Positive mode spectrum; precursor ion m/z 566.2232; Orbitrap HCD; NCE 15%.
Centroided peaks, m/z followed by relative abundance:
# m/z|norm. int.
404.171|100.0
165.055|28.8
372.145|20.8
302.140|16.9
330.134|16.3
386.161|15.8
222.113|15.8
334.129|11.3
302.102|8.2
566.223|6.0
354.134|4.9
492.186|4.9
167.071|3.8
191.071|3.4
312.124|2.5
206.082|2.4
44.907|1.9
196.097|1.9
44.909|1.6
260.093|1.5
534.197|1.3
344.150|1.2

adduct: [M+H]+
formula: C27H35NO12
fragments: 404.171 C21H26NO7+; 372.145 C20H22NO6+; 165.055 C9H9O3+
rdbe: 11
class: Prenol lipids / Terpene glycosides
np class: Alkaloids; Tyrosine alkaloids; Terpenoid tetrahydroisoquinoline alkaloids
smiles: O=C(C)N1CCc2cc(O)c(O)cc2C1CC1C(C(=O)OC)=COC(OC2OC(CO)C(O)C(O)C2O)C1C=C
name: Ipecoside
reported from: Carapichea ipecacuanha, Psychotria borucana
